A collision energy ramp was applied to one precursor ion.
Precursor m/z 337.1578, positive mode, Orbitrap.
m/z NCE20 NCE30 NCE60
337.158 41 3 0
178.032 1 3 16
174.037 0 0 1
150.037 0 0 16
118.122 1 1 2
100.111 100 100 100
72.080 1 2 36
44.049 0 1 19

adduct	[M+H]+
formula	C17H24N2O3S
smiles	CCN(CC)CCOC(=O)CC1(C)Sc2ccccc2NC1=O
